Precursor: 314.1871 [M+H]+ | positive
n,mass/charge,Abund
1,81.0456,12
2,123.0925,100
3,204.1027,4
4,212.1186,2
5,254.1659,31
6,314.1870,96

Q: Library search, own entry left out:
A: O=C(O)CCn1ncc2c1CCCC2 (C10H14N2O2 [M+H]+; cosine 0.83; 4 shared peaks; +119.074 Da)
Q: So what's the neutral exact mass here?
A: 313.1790
Q: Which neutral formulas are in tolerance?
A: C18H23N3O2 (+2.5 ppm), C13H24ClN7 (+5.3 ppm), C10H28ClN7S (-5.5 ppm); 25 CHNOPSFCl formulas within 10 ppm
Q: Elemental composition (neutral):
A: C18H23N3O2
Q: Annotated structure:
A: n1(C(C)C)ccc(CN2CCC(C(=O)OC)c3ccccc32)n1
Q: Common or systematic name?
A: methyl 1-{[1-(propan-2-yl)-1H-pyrazol-3-yl]methyl}-1,2,3,4-tetrahydroquinoline-4-carboxylate
Q: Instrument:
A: Bruker timsTOF Pro 2
Q: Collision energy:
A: 20 eV
Q: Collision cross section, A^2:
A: 168.4
